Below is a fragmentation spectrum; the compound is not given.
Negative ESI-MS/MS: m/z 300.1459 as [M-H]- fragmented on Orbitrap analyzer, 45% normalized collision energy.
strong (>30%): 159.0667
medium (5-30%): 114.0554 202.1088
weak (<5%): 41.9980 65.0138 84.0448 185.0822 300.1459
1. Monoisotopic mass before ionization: 301.1539
2. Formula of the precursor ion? C15H18N5O2-
3. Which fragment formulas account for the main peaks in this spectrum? 202.1088 C10H12N5-, 114.0554 C5H8NO2-, 84.0448 C4H6NO-
4. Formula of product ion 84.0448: C4H6NO-
5. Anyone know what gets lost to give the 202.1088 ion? C5H6O2
6. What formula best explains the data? C15H19N5O2
7. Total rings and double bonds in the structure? 9
8. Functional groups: amide, pyrimidine
9. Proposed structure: O=C(NCCNc1cc(-n2cccc2)ncn1)C1CCCO1
